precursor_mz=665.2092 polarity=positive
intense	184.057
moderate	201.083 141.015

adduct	[2M+H]+
formula	C14H18F2N2O3S
fragments	201.083 C9H11F2N2O+
groups	amide; sulfonamide; benzene ring; aryl fluoride
smiles	c1ccc(F)c(C(=O)NCCNS(=O)(=O)CC2(C)CC2)c1F
name	2,6-difluoro-N-{2-[(1-methylcyclopropyl)methanesulfonamido]ethyl}benzamide
instrument	Bruker timsTOF Pro 2
collision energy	60 eV
ccs	237.9
